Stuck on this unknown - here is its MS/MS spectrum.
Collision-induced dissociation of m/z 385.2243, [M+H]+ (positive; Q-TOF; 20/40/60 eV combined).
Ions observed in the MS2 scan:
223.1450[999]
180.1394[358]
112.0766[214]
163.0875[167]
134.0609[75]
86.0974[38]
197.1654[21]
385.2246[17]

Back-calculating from [M+H]+, 385.2243 - 1.0073 yields a neutral mass of 384.2170 Da.
There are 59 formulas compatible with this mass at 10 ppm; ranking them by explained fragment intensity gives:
C14H28N10OS +0.5 ppm, 100%
C18H29FN4O4 -0.7 ppm, 100%
C19H33N2O4P -2.0 ppm, 100%
C21H28N4O3 +2.3 ppm, 100%
Rather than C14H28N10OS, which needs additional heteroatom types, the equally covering C21H28N4O3 is selected (+2.3 ppm, RDBE 10).
MS2 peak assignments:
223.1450 C12H19N2O2+, loss of C9H10N2O
180.1394 C11H18NO+, loss of C10H11N3O2
163.0875 C9H11N2O+, loss of C12H18N2O2
134.0609 C8H8NO+, loss of C13H21N3O2
112.0766 C6H10NO+, loss of C15H19N3O2
86.0974 C5H12N+, loss of C16H17N3O3
Matched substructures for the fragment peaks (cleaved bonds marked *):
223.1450 *C(=O)NC1CCC(C(=O)N2CCCCC2)C1
180.1394 *C1CCC(C(=O)N2CCCCC2)C1
163.0875 *NCCc1noc2ccccc12
134.0609 *Cc1noc2ccccc12
Our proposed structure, C1CCCN(C(=O)C2CCC(NC(=O)NCCc3noc4ccccc34)C2)C1, matches the formula C21H28N4O3.
